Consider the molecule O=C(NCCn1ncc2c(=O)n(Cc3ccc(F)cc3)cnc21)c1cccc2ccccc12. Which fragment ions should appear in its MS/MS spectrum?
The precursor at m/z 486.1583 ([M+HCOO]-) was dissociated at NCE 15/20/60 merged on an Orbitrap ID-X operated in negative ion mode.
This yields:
44.998 | 100
134.023 | 24 (C5H2N4O-)
243.068 | 60 (C12H8FN4O-)
440.152 | 15 (C25H19FN5O2-)
